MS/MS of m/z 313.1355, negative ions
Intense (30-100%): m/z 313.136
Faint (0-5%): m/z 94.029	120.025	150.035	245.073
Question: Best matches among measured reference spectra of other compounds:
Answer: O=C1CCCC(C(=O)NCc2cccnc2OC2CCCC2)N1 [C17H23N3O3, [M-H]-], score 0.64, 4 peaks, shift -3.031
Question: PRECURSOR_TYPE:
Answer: [M-H]-
Question: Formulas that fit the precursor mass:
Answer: C8H17F3N8O2 (+0.4 ppm), C18H19FN2O2 (-0.9 ppm), C9H21F2N6O2P (-1.2 ppm), C21H18N2O (+2.7 ppm); 22 CHNOPSFCl formulas within 5 ppm
Question: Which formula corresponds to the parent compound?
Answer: C18H19FN2O2
Question: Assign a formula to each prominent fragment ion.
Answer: 94.029 C5H4NO-
Question: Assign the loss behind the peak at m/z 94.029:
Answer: C13H14FNO
Question: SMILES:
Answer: c1cc(CNC(=O)c2ccnc(OC3CCCC3)c2)ccc1F
Question: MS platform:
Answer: Orbitrap ID-X
Question: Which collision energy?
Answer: 20% (normalized)
